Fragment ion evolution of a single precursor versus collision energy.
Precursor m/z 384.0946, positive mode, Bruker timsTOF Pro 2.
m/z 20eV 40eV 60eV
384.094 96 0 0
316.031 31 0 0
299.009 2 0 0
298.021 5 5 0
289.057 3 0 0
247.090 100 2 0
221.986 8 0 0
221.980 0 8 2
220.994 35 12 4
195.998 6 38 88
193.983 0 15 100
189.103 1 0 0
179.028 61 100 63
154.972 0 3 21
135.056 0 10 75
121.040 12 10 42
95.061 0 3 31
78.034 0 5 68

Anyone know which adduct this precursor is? [M+H]+
Formula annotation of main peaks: 316.031 C15H11ClN3OS+; 220.994 C10H6ClN2S+; 195.998 C9H7ClNS+; 193.983 C9H5ClNS+; 135.056 C7H7N2O+; 121.040 C6H5N2O+; 95.061 C5H7N2+; 78.034 C5H4N+
Which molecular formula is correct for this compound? C20H18ClN3OS
Compound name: 2-(2-chlorophenyl)-N-cyclopentyl-N-(pyridin-2-yl)-1,3-thiazole-5-carboxamide
Structure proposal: O=C(c1cnc(-c2ccccc2Cl)s1)N(c1ccccn1)C1CCCC1
